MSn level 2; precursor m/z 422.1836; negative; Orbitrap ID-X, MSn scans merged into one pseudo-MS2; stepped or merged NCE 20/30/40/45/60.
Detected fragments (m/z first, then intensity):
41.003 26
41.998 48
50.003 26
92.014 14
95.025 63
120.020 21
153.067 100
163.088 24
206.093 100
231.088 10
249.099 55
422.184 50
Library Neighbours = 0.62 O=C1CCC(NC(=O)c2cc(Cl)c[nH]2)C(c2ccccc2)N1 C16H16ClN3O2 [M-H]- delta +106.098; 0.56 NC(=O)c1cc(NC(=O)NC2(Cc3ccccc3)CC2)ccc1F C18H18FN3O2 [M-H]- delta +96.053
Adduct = [M-H]-
Candidate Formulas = C22H25N5O4 (+0.5 ppm), C12H31FN5O8P (+3.4 ppm), C19H31F2NO5S (+4.2 ppm), C13H32Cl2FN7O3 (-4.5 ppm); 59 CHNOPSFCl formulas within 5 ppm
Formula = C22H25N5O4
Fragments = 206.093 C10H12N3O2-, 153.067 C7H9N2O2-, 95.025 C4H3N2O-
Diagnostic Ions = 41.998 = cyanate
Rdbe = 13
Smiles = CC(=O)N1CCC(NC(=O)C2CCCCN2C(=O)c2ccc(=O)[nH]n2)c2ccccc21
